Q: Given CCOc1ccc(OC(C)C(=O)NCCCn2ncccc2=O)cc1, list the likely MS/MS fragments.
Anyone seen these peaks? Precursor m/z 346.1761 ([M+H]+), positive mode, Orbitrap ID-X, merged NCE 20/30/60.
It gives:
m/e        Abund      annotation
================================
97.040     19         C4H5N2O+
109.040    9          C5H5N2O+
112.076    25         C6H10NO+
113.084    37         C6H11NO+
137.071    100        C7H9N2O+
154.097    15         C7H12N3O+
165.092    23         C10H13O2+
180.113    16         C9H14N3O+
208.108    20         C10H14N3O2+
209.116    13
250.144    58         C14H20NO3+
346.175    45
